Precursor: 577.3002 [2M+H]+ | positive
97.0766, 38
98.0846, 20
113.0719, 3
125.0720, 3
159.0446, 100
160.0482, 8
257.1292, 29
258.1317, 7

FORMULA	C16H20N2O3
GROUPS	amide, methoxy, secondary amine, benzene ring, piperazine, furan
SMILES	COCc1c(C(=O)N2CCNCC2C)oc2ccccc12
INSTRUMENT	Bruker timsTOF Pro 2
COLLISION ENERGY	60 eV
CCS	238.2
